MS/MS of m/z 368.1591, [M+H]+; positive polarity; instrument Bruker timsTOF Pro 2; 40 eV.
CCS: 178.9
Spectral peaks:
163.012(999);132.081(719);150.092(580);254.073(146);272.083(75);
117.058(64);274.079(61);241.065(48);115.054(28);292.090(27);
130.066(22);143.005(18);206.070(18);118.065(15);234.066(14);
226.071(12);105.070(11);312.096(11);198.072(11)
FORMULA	C18H20F3N3O2
FRAGMENTS	272.083 C14H11FN3O2+; 254.073 C11H10F2N3O2+; 163.012 C5H2F3N2O+; 150.092 C9H12NO+; 132.081 C9H10N+
SMILES	CC(C)(C)n1ncc(C(=O)N2CC(CO)c3ccccc32)c1C(F)(F)F
